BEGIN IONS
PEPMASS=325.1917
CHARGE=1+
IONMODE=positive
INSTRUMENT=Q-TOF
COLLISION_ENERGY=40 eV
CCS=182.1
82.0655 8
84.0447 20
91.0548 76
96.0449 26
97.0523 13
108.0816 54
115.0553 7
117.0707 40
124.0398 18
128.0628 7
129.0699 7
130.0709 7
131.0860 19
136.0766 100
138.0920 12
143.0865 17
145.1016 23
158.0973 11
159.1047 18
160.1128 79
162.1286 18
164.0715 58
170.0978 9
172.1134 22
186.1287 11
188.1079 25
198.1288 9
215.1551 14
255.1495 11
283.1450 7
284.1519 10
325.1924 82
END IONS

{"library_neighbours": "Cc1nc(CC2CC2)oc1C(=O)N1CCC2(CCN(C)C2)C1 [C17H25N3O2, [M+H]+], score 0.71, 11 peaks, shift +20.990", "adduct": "[M+H]+", "formula": "C20H24N2O2", "smiles": "Cc1nc(CC2CC2)oc1C(=O)N1CCCC(c2ccccc2)C1"}
